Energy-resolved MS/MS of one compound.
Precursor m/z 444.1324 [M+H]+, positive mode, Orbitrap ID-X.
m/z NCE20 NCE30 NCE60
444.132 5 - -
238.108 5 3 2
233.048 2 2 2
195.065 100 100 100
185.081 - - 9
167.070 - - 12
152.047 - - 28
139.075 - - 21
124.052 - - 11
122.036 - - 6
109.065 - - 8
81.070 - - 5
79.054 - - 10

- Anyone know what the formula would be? C22H22ClN3O5
- Propose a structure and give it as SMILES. COc1cc(C(=O)NCCn2nc(-c3ccc(Cl)cc3)ccc2=O)cc(OC)c1OC
